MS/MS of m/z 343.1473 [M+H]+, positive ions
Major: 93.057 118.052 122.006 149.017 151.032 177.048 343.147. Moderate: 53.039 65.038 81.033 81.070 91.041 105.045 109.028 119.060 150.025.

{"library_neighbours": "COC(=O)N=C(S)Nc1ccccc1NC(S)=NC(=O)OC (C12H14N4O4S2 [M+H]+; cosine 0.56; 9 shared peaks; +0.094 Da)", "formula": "C19H22N2O2S", "groups": "thioether, benzene ring, imidazole", "smiles": "CCC(C)Oc1ccc(OCCSc2nc3ccccc3[nH]2)cc1", "instrument": "Orbitrap ID-X, MSn scans merged into one pseudo-MS2", "collision_energy": "NCE 20/40/45/60 merged"}
